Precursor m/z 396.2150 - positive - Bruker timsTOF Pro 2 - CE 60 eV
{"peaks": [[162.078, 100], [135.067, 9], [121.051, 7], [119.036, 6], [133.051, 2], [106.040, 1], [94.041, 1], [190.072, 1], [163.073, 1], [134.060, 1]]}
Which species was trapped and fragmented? [M+H]+. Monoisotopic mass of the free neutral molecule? 395.2070. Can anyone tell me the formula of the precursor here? C20H26N7O2+. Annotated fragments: 162.078 C7H8N5+; 121.051 C5H5N4+; 119.036 C5H3N4+. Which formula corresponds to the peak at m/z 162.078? C7H8N5+. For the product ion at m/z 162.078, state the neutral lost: C13H18N2O2. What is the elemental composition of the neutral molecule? C20H25N7O2. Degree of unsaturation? 12. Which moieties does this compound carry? amide, methoxy, aniline nitrogen, benzene ring, pyrrolidine, imidazole, pyrimidine. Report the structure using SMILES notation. COc1cccc(N2CCC(CNC(=O)CN(C)c3ncnc4nc[nH]c34)C2)c1. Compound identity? N-{[1-(3-methoxyphenyl)pyrrolidin-3-yl]methyl}-2-[methyl(7H-purin-6-yl)amino]acetamide.
